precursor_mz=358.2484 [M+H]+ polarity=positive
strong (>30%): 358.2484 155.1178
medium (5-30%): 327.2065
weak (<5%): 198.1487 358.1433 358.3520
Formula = C21H31N3O2
Fragments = 327.2065 C20H27N2O2+, 155.1178 C8H15N2O+
Neutral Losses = CH5N (methylamine) to 327.2065
Smiles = CNC(=O)C1CCN(CC(=O)N2CCC(Cc3ccccc3)CC2)CC1
Instrument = Orbitrap ID-X
Collision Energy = 20% (normalized)
